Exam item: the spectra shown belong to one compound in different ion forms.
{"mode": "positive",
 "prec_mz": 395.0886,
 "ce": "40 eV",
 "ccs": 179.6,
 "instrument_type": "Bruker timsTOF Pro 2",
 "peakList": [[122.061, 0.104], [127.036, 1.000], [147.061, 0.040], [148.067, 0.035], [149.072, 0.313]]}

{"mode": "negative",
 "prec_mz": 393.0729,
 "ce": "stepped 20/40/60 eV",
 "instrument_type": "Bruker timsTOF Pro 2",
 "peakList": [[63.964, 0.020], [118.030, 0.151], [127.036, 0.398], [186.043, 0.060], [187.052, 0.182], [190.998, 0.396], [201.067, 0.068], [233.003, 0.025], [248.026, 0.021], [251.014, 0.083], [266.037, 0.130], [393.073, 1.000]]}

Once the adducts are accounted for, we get 394.0813 from 395.0886 as [M+H]+, 394.0802 from 393.0729 as [M-H]-.
Formula	C18H16F2N2O4S
Fragments	from the [M+H]+ precursor, 127.036 C7H5F2+
Smiles	COc1ccc(-c2noc(C(C)S(=O)(=O)Cc3ccc(F)c(F)c3)n2)cc1
